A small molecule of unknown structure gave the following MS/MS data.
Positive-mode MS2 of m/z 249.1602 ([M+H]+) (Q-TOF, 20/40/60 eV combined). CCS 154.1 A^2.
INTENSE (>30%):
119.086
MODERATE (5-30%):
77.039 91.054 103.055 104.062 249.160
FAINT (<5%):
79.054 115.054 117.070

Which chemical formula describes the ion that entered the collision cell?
C14H21N2O2+
m/z 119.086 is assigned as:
C9H11+
Going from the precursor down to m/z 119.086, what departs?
C5H10N2O2
Molecular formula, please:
C14H20N2O2
Anyone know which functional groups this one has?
amide; tertiary amine; benzene ring; morpholine
Annotation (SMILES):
Cc1cccc(C)c1CN1CCOC(C(N)=O)C1
